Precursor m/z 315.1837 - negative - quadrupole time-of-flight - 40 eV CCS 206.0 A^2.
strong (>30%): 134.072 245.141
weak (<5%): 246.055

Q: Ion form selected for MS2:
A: [M-H]-
Q: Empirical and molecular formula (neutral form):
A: C17H24N4O2
Q: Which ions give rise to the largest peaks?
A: 245.141 C13H17N4O-; 134.072 C7H8N3-
Q: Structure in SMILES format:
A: n1cc(NC(=O)C2CCCN(C(=O)CCC)C2)cnc1C1CC1
